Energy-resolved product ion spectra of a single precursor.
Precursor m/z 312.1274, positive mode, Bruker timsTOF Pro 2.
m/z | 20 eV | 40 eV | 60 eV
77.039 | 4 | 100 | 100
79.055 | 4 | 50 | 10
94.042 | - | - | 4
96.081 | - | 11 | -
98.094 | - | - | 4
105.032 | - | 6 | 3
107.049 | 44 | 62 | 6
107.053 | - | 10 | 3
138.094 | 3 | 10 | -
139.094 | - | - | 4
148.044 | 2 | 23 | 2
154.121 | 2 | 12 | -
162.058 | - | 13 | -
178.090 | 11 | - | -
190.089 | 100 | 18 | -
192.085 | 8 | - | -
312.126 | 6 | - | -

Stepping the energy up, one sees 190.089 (C8H16NO2S+) lose its lead to 77.039 (C6H5+).
Question: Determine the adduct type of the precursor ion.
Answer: [M+H]+
Question: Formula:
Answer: C15H21NO4S
Question: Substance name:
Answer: N-(1,1-dioxo-1lambda6-thiolan-3-yl)-2-phenoxy-N-propylacetamide
Question: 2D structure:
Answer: CCCN(C(=O)COc1ccccc1)C1CCS(=O)(=O)C1
